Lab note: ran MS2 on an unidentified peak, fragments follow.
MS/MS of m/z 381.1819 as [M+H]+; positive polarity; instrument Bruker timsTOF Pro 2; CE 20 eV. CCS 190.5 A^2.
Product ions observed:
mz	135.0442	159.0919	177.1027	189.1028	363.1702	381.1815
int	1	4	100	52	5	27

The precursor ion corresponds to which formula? C22H25N2O4+
Which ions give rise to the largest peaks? 363.1702 C22H23N2O3+, 189.1028 C11H13N2O+, 177.1027 C10H13N2O+
What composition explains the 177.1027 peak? C10H13N2O+
Neutral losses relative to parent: H2O (water) to 363.1702
Chemical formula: C22H24N2O4
Which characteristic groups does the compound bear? amide, lactam, benzene ring
Structure, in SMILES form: CC1(C)Cc2cccc(OCC(=O)Nc3ccccc3N3CCCC3=O)c2O1
